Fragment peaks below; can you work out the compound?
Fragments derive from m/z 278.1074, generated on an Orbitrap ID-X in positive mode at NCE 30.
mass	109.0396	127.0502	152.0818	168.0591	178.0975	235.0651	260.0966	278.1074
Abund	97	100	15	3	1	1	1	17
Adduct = [M+H]+
Precursor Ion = C12H16N5OS+
Fragments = 152.0818 C7H10N3O+, 109.0396 C5H5N2O+
Formula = C12H15N5OS
Rdbe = 8
Smiles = Cn1ccc(C(=O)N2CCN(c3nccs3)CC2)n1
